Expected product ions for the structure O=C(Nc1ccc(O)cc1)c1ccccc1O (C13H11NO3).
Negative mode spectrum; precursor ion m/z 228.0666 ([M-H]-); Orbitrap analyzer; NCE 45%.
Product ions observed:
41.9981  2% [CNO-], 78.0344  4% [C5H4N-], 93.0341  100% [C6H5O-], 94.0293  3%, 106.0293  9% [C6H4NO-], 107.0372  17% [C6H5NO-], 108.0451  60% [C6H6NO-], 118.0295  10% [C7H4NO-], 122.0243  4%, 134.0243  39% [C7H4NO2-], 210.0554  26% [C13H8NO2-], 228.0661  7% [C13H10NO3-]
